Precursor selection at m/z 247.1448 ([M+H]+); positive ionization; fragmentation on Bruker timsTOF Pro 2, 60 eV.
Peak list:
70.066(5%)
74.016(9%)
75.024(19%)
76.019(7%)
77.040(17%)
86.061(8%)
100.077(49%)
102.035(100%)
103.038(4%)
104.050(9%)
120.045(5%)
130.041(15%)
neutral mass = 246.1368
precursor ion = C14H19N2O2+
fragments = 102.035 C7H4N+, 100.077 C5H10NO+, 75.024 C6H3+
diagnostic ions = 100.077 = methylene-morpholinium, 77.040 = phenyl
formula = C14H18N2O2
rdbe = 7
groups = tertiary amine, nitrile, benzene ring, morpholine
smiles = N#Cc1ccc(OCCCN2CCOCC2)cc1
name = 4-[3-(morpholin-4-yl)propoxy]benzonitrile
